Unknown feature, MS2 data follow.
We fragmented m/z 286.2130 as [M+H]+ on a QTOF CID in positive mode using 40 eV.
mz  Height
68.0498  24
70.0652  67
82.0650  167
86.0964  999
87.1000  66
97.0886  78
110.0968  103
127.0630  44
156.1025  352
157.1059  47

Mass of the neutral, [M+H]+ basis: 286.2130 - 1.0073 = 285.2057 Da
Within 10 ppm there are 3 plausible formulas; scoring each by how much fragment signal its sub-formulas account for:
C14H27N3O3 +1.7 ppm, 94%
C12H24FN7 -7.0 ppm, 76%
C14H27F4N -7.9 ppm, 51%
The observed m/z 156.1025 matches C8H14NO2+, which is contained in C14H27N3O3 and absent from C12H24FN7.
Record: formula C14H27N3O3; mass accuracy +1.7 ppm; RDBE 3; chosen by fragment support.
MS2 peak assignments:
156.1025 C8H14NO2+, loss of C6H14N2O
110.0968 C7H12N+, loss of C7H16N2O3
97.0886 C6H11N+, loss of C8H17N2O3
86.0964 C5H12N+, loss of C9H16N2O3
82.0650 C5H8N+, loss of C9H20N2O3
Substructures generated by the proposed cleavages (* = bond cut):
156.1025 *C1CC(N(CC)CC(=O)O)C1
110.0968 *CN(CC)C1CC(*)C1
97.0886 *C1CC(N(*)CC)C1
86.0964 *CN(C)C(C)C
Assigned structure CCN(CC(=O)O)C1CC(NC(=O)CN(C)C(C)C)C1; molecular formula C14H27N3O3.
Isomeric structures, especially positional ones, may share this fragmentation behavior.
